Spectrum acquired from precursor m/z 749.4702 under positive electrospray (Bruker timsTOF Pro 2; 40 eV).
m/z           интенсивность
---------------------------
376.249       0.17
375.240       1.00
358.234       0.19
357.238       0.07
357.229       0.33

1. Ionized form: [2M+H]+
2. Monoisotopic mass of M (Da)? 374.2318
3. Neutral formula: C20H30N4O3
4. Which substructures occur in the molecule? amide, alcohol, pyrrolidine, imidazole
5. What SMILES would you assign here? C(NC(=O)C1CC1)C1CN(C(=O)CC2(O)CCCC2)CC1c1cncn1C
